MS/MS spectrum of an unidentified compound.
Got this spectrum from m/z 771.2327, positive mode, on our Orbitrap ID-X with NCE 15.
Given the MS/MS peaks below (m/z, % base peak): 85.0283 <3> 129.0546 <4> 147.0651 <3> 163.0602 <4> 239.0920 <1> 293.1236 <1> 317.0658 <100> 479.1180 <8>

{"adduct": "[M+H]+", "formula": "C34H42O20", "np_class": "Shikimates and Phenylpropanoids; Flavonoids", "smiles": "COc1cc(O)c2c(=O)c(OC3OC(COC4OC(C)C(O)C(OC5OC(C)C(O)C(O)C5O)C4O)C(O)C(O)C3O)c(-c3ccc(O)c(O)c3)oc2c1", "name": "Xanthorhamnin", "reported_from": "Rhamnus saxatilis, Rhamnus disperma, Rhamnus cathartica"}
